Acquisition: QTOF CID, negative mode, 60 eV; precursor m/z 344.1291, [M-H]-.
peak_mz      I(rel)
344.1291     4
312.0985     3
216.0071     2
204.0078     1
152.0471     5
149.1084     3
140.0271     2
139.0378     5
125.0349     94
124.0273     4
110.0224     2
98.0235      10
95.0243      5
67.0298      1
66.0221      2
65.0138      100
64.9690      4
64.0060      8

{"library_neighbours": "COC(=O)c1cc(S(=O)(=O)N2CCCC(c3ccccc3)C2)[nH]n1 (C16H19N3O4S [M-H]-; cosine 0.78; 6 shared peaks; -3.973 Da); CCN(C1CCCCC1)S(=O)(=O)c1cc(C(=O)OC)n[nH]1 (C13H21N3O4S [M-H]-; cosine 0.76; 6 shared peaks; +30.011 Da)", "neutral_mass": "345.1358", "formula": "C14H23N3O5S", "fragments": "125.0349 C5H5N2O2-, 95.0243 C4H3N2O-, 65.0138 C3HN2-", "smiles": "COC(=O)c1cc(S(=O)(=O)NCC2(CCOC)CCCC2)[nH]n1"}
